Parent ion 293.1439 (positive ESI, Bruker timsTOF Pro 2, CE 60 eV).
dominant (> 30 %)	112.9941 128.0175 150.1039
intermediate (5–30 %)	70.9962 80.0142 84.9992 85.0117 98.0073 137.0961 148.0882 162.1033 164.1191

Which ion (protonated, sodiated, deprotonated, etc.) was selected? [M+H]+. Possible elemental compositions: C15H26Cl2O (+1.9 ppm), C14H20N4OS (+2.9 ppm), C19H17FN2 (-3.3 ppm), C10H20N4O6 (-5.7 ppm), C13H24O5S (+7.5 ppm); 24 CHNOPSFCl formulas within 10 ppm. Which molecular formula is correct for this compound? C14H20N4OS. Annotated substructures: methoxy; pyrimidine. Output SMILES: C(C)(C)c1cc(C)nc(N(C)Cc2cc(OC)ns2)n1. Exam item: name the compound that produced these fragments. N-[(3-methoxy-1,2-thiazol-5-yl)methyl]-N,4-dimethyl-6-(propan-2-yl)pyrimidin-2-amine.
